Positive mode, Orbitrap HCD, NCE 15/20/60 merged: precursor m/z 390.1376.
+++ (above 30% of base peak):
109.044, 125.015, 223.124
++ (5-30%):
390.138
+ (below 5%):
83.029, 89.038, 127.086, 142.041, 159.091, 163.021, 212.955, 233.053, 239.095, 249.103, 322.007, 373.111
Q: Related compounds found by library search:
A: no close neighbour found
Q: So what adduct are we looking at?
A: [M+H]+
Q: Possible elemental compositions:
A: C20H21ClFN3O2 (-0.8 ppm), C11H23ClF2N7O2P (-1.1 ppm), C14H25F2NO7S (-4.3 ppm), C15H23F4NO4S (+5.0 ppm); 57 CHNOPSFCl formulas within 5 ppm
Q: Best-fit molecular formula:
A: C20H21ClFN3O2
Q: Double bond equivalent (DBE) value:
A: 11
Q: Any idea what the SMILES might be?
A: O=C(NCc1ccc(Cl)cc1)NCC1CC(=O)N(Cc2ccc(F)cc2)C1
